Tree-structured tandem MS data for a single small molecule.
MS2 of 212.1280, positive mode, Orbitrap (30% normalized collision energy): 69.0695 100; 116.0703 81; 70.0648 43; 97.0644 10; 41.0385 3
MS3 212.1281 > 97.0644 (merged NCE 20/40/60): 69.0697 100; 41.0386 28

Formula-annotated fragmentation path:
C11H18NO3+ -(C5H9NO2)-> C6H9O+
In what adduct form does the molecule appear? [M+H]+. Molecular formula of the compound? C11H17NO3. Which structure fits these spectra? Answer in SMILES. O=C(O)C1CCCN1C(=O)C1CCCC1.
